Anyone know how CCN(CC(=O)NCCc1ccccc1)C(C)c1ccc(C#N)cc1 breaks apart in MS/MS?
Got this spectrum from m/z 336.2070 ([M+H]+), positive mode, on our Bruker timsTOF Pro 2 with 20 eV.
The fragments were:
strong (>30%): 207.150
medium (5-30%): 122.097 130.066 336.207
weak (<5%): 105.070 187.123
CCS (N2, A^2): 185.5
